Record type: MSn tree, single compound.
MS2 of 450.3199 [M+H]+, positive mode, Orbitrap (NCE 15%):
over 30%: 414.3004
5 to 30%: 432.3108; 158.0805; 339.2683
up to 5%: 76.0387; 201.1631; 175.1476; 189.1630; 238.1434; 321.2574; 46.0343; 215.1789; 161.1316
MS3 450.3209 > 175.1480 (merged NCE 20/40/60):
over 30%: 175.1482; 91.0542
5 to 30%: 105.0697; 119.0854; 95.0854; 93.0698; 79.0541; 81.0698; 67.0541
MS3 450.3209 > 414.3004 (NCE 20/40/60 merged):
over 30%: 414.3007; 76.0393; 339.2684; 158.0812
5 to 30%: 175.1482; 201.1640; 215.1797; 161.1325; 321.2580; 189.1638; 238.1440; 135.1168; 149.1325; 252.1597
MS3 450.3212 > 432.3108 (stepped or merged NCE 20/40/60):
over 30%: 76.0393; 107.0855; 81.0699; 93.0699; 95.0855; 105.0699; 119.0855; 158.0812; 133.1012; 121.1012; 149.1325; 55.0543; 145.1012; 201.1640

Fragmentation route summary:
C26H44NO5+ -(C13H25NO5)-> C13H19+
C26H44NO5+ -(H4O2)-> C26H40NO3+
C26H44NO5+ -(H2O)-> C26H42NO4+
- Which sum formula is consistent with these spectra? C26H43NO5
- Natural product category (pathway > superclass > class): Terpenoids > Steroids
- Structure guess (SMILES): CC(CCC(=O)NCC(=O)O)C1CCC2C3C(O)CC4CC(O)CCC4(C)C3CCC12C
- Dominant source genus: Homo
